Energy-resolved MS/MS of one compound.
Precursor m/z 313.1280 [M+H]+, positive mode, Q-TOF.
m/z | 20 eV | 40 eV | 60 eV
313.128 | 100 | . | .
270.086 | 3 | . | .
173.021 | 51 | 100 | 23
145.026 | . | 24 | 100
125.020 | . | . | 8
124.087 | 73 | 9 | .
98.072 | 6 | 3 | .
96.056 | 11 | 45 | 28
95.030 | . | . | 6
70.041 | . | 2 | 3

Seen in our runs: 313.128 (C14H16F3N4O+) tops the low-energy scan, 145.026 (C7H4F3+) tops the high-energy scan.
{"fragments": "173.021 C8H4F3O+, 145.026 C7H4F3+, 96.056 C4H6N3+", "formula": "C14H15F3N4O", "smiles": "CCn1ncnc1C(C)NC(=O)c1ccc(F)c(C(F)F)c1"}
